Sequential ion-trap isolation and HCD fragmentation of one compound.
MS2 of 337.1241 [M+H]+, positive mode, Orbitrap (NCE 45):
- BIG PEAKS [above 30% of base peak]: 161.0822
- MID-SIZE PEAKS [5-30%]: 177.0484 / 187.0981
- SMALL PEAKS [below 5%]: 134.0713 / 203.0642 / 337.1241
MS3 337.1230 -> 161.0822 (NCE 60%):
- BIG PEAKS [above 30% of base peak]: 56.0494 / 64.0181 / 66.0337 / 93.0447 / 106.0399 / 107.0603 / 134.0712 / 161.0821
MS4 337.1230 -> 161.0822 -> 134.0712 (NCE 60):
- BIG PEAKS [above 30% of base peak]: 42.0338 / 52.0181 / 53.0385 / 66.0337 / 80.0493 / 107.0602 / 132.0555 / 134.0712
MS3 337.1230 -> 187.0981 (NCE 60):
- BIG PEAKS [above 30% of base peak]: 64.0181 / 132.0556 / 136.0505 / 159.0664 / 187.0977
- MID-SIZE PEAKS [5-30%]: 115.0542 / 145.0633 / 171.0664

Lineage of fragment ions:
C17H17N6S+ -(C9H8N2S)-> C8H9N4+ -(CHN)-> C7H8N3+
C17H17N6S+ -(C7H6N2S)-> C10H11N4+
Formula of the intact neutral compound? C17H16N6S
Tentative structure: c1ccc2c(N3CCN(c4nccn5nccc45)CC3)nsc2c1
